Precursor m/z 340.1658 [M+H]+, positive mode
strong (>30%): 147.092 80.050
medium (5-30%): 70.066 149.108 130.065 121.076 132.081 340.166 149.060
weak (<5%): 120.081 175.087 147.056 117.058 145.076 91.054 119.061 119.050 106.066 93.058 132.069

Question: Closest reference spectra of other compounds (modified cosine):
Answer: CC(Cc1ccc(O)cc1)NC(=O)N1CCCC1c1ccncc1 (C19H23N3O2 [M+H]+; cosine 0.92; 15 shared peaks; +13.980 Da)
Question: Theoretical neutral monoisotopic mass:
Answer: 339.1583
Question: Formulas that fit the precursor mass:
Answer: C19H21N3O3 (+0.7 ppm), C9H19F2N9O3 (+1.9 ppm), C13H22N7O2P (+3.7 ppm), C16H28ClF2NS (-4.1 ppm), C11H22FN5O6 (+9.2 ppm); 46 CHNOPSFCl formulas within 10 ppm
Question: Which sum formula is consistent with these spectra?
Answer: C19H21N3O3
Question: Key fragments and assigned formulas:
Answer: 149.108 C9H13N2+, 149.060 C9H9O2+, 147.092 C9H11N2+, 132.081 C9H10N+, 130.065 C9H8N+, 121.076 C7H9N2+, 80.050 C5H6N+, 70.066 C4H8N+
Question: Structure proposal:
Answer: O=C(NCCc1ccc2c(c1)OCO2)N1CCCC1c1ccncc1
Question: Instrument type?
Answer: Bruker timsTOF Pro 2
Question: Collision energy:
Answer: 40 eV
Question: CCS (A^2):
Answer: 174.4
